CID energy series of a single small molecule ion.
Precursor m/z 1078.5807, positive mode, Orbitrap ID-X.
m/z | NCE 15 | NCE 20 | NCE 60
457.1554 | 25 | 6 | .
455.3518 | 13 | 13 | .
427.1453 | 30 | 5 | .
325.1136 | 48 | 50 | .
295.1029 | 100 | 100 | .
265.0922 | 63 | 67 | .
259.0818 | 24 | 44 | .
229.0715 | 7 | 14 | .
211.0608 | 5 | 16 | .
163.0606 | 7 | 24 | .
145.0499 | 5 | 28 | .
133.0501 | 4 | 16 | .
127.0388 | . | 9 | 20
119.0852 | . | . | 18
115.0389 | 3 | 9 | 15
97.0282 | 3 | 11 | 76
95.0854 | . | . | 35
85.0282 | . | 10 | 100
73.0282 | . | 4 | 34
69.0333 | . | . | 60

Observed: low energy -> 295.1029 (C11H19O9+) base peak; high energy -> 85.0282 (C4H5O2+) base peak.
Question: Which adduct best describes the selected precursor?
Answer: [M+NH4]+
Question: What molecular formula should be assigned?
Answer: C52H84O22
Question: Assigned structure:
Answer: CC1(C)CCC2(C(=O)O)C(O)CC3(C)C(=CCC4C5(C)CCC(OC6OC(COC7OCC(O)C(O)C7OC7OCC(O)C(O)C7O)C(O)C(O)C6OC6OC(CO)C(O)C(O)C6O)C(C)(C)C5CCC43C)C2C1
